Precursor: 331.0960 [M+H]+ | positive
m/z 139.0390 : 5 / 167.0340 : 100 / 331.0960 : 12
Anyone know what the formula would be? C13H18N2O6S. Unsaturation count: 6. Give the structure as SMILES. Cc1cc(=O)c(OCC(=O)N2CCN(S(C)(=O)=O)CC2)co1. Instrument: Orbitrap ID-X. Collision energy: NCE 15%.
